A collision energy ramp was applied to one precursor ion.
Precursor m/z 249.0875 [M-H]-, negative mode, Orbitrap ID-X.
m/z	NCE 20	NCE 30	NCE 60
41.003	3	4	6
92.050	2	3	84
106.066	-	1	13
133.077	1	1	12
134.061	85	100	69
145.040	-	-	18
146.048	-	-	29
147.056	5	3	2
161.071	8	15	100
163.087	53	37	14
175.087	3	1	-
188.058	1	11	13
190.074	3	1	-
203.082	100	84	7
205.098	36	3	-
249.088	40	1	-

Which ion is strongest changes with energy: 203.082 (C11H11N2O2-) at the low end, 161.071 (C9H9N2O-) at the high end.
Chemical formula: C12H14N2O4
Structure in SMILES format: CC(=O)Nc1ccc(C(=O)N(C)CC(=O)O)cc1
